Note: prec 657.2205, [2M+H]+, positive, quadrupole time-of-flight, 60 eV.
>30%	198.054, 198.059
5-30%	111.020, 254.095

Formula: C17H16N2O5
Smiles: O=C(O)C1CN(C(=O)c2ccc(Oc3cccnc3)cc2)CCO1
Name: 4-[4-(pyridin-3-yloxy)benzoyl]morpholine-2-carboxylic acid
